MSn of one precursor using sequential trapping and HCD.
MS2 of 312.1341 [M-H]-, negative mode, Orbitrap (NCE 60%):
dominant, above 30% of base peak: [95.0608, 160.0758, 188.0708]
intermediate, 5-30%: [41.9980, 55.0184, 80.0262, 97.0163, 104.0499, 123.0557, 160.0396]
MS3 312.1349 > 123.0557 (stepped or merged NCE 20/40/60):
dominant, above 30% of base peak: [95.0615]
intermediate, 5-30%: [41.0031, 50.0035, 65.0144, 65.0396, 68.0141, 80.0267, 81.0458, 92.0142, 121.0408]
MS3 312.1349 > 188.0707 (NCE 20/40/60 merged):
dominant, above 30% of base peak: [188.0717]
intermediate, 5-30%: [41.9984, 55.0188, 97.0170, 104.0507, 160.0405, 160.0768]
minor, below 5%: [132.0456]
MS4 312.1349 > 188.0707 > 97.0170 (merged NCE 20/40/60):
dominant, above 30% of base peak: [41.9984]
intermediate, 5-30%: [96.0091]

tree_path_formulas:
C17H18N3O3- -(C11H11NO2)-> C6H7N2O-
C17H18N3O3- -(C6H8N2O)-> C11H10NO2- -(C7H7)-> C4H3NO2-
Question: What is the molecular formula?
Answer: C17H19N3O3
Question: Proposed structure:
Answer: CC(=NNC(=O)CCC(=O)NCc1ccccc1)c1ccco1
